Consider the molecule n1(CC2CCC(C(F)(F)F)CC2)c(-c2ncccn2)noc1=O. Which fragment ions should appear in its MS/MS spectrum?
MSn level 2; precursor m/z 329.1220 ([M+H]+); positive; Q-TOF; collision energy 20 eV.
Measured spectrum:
dominant | 165.042 [C6H5N4O2+]; 329.123 [C14H16F3N4O2+]
intermediate | 121.052
minor | 145.083 [C8H11F2+]
Ion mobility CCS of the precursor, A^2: 170.7
